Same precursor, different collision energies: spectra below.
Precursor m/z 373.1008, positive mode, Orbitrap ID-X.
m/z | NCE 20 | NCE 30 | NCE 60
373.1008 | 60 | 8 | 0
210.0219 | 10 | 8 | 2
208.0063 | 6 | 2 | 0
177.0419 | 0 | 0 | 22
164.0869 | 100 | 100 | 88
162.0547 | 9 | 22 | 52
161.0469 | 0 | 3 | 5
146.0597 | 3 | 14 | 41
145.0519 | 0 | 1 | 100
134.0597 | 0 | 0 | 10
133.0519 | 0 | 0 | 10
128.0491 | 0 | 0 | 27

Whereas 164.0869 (C10H11FN+) is the most intense fragment under gentle conditions, 145.0519 (C9H7NO+) prevails under harsh ones.
Question: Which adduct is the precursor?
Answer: [M+H]+
Question: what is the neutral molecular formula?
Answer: C19H17FN2O3S
Question: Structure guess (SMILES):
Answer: c1cc2cc(S(=O)(=O)N3CCc4cc(F)cc(C)c4C3)ccc2[nH]c1=O
